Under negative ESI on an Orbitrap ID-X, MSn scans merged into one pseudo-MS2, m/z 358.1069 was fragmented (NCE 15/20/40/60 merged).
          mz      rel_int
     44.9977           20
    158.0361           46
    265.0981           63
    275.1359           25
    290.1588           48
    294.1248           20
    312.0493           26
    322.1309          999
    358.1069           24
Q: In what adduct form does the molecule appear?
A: [M+Cl]-
Q: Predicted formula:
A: C17H17N5O2
Q: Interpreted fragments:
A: 322.1309 C17H16N5O2-
Q: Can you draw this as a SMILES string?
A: COC(C(=O)Nc1cccc(-c2nnnn2C)c1)c1ccccc1
